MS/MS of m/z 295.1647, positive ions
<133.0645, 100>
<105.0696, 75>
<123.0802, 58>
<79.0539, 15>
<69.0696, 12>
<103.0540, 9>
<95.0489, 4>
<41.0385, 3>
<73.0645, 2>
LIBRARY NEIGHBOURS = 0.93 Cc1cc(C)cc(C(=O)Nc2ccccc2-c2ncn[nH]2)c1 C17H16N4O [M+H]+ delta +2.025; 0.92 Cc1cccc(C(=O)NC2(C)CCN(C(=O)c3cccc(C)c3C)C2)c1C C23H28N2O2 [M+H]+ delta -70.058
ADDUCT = [M+H]+
FORMULA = C15H22N2O4
CLASS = Benzoic acids and derivatives
SMILES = c1(C)cc(C)cc(C(=O)NOCCCCCC(=O)NO)c1
INSTRUMENT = Orbitrap ID-X
COLLISION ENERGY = NCE 60
